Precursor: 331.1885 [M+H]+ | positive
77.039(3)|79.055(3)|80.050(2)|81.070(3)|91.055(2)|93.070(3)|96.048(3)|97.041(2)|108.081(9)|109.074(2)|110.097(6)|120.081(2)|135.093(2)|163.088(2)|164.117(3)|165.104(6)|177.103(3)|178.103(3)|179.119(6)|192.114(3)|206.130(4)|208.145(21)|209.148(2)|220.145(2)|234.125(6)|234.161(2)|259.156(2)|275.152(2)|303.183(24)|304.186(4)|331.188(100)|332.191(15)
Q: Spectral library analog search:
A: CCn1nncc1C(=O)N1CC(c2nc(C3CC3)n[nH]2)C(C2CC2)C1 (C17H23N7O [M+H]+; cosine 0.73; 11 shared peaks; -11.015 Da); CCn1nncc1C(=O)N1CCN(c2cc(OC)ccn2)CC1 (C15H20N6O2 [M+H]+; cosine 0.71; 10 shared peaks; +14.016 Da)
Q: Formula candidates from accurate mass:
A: C16H22N6O2 (+2.4 ppm), C10H24F2N6O4 (-4.5 ppm), C18H28F2OS (-5.1 ppm), C13H28F2N2O3S (+7.1 ppm), C21H22N4 (-9.8 ppm); 38 CHNOPSFCl formulas within 10 ppm
Q: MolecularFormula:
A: C16H22N6O2
Q: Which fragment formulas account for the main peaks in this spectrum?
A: 208.145 C11H18N3O+, 179.119 C10H15N2O+, 108.081 C7H10N+
Q: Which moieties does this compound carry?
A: amide, pyrrolidine
Q: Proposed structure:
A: CCc1nnc(C23CCCC2CN(C(=O)c2cnnn2CC)C3)o1
Q: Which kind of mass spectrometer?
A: Bruker timsTOF Pro 2
Q: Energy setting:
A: 20/40/60 eV combined
Q: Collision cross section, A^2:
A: 180.4
